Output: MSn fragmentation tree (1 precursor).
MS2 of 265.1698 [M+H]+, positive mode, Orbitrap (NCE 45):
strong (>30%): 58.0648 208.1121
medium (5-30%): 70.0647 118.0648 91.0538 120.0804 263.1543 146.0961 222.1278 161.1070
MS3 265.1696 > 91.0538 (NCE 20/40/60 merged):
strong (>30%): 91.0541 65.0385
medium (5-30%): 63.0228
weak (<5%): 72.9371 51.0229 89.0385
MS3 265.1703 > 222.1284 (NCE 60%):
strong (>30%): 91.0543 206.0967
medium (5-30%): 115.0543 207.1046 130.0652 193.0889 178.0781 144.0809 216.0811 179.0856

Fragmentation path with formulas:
C18H21N2+ -(C11H14N2)-> C7H7+
C18H21N2+ -(C2H5N)-> C16H16N+
Q: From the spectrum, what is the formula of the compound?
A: C18H20N2
Q: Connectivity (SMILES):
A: CN1CCN2c3ccccc3Cc3ccccc3C2C1
Q: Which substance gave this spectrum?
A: mianserin
